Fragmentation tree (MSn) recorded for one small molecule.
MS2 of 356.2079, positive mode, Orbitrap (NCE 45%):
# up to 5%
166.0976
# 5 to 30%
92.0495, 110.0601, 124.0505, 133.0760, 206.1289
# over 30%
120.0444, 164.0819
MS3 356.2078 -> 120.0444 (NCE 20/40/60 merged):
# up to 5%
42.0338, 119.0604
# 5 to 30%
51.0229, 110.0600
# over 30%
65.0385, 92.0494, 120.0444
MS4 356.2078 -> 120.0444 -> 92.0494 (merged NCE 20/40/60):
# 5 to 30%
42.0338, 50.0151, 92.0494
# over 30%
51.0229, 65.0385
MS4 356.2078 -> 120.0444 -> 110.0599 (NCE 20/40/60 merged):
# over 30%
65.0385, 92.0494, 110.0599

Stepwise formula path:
C19H26N5O2+ -(C12H20N4O)-> C7H6NO+ -(CO)-> C6H6N+
So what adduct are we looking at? [M+H]+
Top-ranked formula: C19H25N5O2
Structure, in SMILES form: CCCOc1nccnc1N1CCC(N(C)C(=O)c2ccc(C)nc2)C1
What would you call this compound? N,6-DIMETHYL-N-[1-(3-PROPOXYPYRAZIN-2-YL)PYRROLIDIN-3-YL]PYRIDINE-3-CARBOXAMIDE
